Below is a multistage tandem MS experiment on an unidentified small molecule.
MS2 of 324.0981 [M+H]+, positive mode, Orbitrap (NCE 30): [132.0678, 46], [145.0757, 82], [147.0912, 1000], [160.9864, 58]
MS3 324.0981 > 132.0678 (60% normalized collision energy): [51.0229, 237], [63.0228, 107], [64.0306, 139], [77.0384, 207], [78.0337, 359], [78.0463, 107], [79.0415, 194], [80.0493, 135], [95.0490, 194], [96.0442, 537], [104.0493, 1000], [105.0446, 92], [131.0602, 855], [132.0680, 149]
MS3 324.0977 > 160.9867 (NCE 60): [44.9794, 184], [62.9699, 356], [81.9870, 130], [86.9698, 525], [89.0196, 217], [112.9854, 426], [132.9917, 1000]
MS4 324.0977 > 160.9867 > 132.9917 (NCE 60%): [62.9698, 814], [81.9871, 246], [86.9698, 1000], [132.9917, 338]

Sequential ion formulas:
C15H16F2N3OS+ -(C7H8F2NOS)-> C8H8N2+
C15H16F2N3OS+ -(C9H13N3)-> C6H3F2OS+ -(CO)-> C5H3F2S+
FORMULA: C15H15F2N3OS
SMILES: Cc1ccnc(C(NC(=O)c2ccsc2C(F)F)C2CC2)n1
